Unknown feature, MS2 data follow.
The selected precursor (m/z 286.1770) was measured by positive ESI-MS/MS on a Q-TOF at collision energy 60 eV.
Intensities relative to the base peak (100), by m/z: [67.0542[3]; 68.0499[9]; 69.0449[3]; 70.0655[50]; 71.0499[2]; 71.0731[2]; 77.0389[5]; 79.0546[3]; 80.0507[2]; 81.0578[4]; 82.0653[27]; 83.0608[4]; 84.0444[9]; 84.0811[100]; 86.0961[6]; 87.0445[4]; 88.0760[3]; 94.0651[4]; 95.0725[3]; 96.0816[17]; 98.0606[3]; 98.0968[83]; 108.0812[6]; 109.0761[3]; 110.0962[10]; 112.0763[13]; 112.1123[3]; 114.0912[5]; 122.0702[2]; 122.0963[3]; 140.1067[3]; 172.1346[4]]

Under [M+H]+, neutral M equals 286.1770 - 1.0073 = 285.1697 Da.
13 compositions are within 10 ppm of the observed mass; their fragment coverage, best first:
C13H23N3O4 +3.0 ppm, 100%
C11H20FN7O -5.7 ppm, 98%
C14H19N7 -1.6 ppm, 92%
Result: C13H23N3O4 (+3.0 ppm, RDBE 4). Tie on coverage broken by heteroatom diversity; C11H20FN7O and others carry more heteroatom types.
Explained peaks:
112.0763 C6H10NO+, loss of C7H14N2O3
110.0962 C7H12N+, loss of C6H12N2O4
98.0968 C6H12N+, loss of C7H12N2O4
96.0816 C6H10N+, loss of C7H14N2O4
84.0811 C5H10N+, loss of C8H14N2O4
84.0444 C4H6NO+, loss of C9H18N2O3
82.0653 C5H8N+, loss of C8H16N2O4
70.0655 C4H8N+, loss of C9H16N2O4
68.0499 C4H6N+, loss of C9H18N2O4
Each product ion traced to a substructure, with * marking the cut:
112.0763 *C1CN(*)CC(C)(C)O1
Compound: O1C(COC)CN(Cc2noc(COC)n2)CC1(C)C; Formula: C13H23N3O4
